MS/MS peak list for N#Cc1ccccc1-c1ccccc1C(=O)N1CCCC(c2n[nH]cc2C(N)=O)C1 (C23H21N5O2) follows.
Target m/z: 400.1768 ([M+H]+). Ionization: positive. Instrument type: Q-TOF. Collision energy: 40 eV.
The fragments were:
S [> 30 %]	206.0614 [C14H8NO+]
M [5–30 %]	178.0662 [C13H8N+]
W [≤ 5 %]	177.1142 [C9H13N4+] 151.0549 [C12H7+]
CCS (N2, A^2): 189.7
